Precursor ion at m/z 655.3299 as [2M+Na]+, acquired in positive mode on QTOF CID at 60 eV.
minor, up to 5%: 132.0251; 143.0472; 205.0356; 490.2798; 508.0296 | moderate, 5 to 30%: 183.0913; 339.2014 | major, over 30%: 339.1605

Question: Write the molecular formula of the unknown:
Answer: C17H21FN4O
